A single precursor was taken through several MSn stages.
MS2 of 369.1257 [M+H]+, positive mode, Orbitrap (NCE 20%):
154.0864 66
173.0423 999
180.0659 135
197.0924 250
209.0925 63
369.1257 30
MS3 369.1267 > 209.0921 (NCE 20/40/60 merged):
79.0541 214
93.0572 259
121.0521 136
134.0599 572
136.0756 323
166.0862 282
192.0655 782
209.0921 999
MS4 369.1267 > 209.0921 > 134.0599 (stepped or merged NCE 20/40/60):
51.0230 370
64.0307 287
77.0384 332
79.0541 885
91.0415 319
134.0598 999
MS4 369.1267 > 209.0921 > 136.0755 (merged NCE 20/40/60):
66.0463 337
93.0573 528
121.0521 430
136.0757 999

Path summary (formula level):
C20H21N2O3S+ -(C10H8S)-> C10H13N2O3+ -(C2H5NO2)-> C8H8NO+
C20H21N2O3S+ -(C10H8S)-> C10H13N2O3+ -(C2H3NO2)-> C8H10NO+
Q: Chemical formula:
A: C20H20N2O3S
Q: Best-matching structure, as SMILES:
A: COc1cc(NC(=O)NCc2ccccc2-c2ccsc2)cc(OC)c1
